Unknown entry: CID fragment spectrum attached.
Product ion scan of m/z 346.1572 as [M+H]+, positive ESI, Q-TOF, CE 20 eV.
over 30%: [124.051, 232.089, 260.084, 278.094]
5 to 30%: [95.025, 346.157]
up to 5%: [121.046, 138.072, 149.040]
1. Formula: C18H20FN3O3
2. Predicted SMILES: O=C(NCC(C(=O)O)c1ccc(F)cc1)c1ccnn1C1CCCC1
